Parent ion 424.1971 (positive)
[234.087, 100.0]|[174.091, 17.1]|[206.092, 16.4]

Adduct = [M+H]+
Formula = C22H25N5O4
Fragments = 234.087 C11H12N3O3+, 206.092 C10H12N3O2+, 174.091 C11H12NO+
Groups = amide, benzene ring, piperidine
Smiles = CC(=O)N1CCC(NC(=O)C2CCCCN2C(=O)c2ccc(=O)[nH]n2)c2ccccc21
Instrument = Orbitrap ID-X
Collision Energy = NCE 15%
